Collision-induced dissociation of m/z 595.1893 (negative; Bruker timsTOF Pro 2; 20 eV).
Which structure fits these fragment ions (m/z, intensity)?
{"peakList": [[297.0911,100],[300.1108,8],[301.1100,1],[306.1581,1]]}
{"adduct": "[2M-H]-", "formula": "C14H11FN6O", "fragments": "297.0911 C14H10FN6O-"}
